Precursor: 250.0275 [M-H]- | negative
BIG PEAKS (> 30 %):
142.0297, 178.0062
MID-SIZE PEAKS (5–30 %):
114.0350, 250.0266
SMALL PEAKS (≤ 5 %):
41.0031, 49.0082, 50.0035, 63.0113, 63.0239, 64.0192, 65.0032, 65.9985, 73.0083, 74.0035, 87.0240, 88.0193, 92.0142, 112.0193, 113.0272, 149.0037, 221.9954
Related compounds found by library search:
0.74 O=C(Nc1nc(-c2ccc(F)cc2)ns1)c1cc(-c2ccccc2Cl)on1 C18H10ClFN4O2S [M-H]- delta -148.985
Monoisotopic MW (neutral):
251.0349
What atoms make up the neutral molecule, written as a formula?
C12H10ClNO3
What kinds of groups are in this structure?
ester; aldehyde; benzene ring; indole; aryl chloride
Predicted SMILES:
CCOC(=O)c1[nH]c2ccc(Cl)cc2c1C=O
Which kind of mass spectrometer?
Orbitrap ID-X, MSn scans merged into one pseudo-MS2
Collision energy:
merged NCE 20/40/45/60
